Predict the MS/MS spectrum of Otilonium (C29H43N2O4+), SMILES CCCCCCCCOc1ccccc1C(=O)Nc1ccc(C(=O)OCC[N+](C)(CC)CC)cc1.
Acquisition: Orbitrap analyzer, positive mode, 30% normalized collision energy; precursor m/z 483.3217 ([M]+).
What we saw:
44.0249 3
165.0543 7
396.2170 100 C24H30NO4+
483.3221 5 C29H43N2O4+
